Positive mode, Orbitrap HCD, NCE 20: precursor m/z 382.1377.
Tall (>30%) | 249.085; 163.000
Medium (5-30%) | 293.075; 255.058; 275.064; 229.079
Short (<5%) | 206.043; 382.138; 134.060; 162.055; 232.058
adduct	[M+H]+
formula	C18H18F3N3O3
fragments	275.064 C11H10F3N2O3+; 255.058 C11H9F2N2O3+; 249.085 C10H12F3N2O2+; 229.079 C10H11F2N2O2+; 163.000 C6H2F3O2+
smiles	Cc1ccc(NC(=O)N2CCN(C(=O)c3ccoc3C(F)(F)F)CC2)cc1
